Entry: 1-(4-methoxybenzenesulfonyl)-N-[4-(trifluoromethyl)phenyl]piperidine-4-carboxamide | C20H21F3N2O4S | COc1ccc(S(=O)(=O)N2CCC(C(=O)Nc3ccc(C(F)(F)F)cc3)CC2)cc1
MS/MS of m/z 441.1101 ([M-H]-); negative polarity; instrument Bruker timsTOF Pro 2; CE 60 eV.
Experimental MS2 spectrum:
107.037:406 107.049:89 108.021:48 160.039:166 161.037:58 170.999:999 186.022:533
